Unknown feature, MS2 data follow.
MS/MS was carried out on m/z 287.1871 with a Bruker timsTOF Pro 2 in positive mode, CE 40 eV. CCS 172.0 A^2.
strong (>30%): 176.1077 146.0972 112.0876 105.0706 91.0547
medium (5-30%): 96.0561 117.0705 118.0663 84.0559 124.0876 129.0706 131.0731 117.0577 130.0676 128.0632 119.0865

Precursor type [M+H]+; M(neutral) = 287.1871 - 1.0073 = 286.1798 Da.
Of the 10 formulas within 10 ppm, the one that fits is C16H22N4O (+1.6 ppm, RDBE 8).
Diagnostic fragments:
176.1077 C11H14NO+, loss of C5H9N3
146.0972 C10H12N+, loss of C6H11N3O
117.0705 C9H9+, loss of C7H14N4O
112.0876 C5H10N3+, loss of C11H13NO
105.0706 C8H9+, loss of C8H14N4O
96.0561 C4H6N3+, loss of C12H17NO
91.0547 C7H7+, loss of C9H16N4O; benzyl/tropylium
Substructure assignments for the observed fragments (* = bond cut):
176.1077 *CN1CCOC(c2ccccc2)C1
112.0876 *c1c(C)nnn1CC
105.0706 *CC(*)c1ccccc1
91.0547 *C(*)c1ccccc1
Conclusion: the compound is CCn1nnc(C)c1CN1CCOC(c2ccccc2)C1, formula C16H22N4O.
